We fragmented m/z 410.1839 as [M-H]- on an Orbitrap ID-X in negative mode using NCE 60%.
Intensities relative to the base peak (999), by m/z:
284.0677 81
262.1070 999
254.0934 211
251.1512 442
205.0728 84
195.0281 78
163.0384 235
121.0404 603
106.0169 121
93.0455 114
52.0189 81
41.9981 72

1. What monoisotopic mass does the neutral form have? 411.1907
2. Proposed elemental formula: C21H25N5O4
3. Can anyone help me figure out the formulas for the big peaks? 254.0934 C14H12N3O2-, 205.0728 C9H9N4O2-, 163.0384 C7H5N3O2-, 93.0455 C5H5N2-, 52.0189 C3H2N-
4. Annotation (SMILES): O=c1[nH]c2c(C(=O)NCCN3CCOCC3)cn(C)c2c(=O)n1-c1ccc(C)cc1
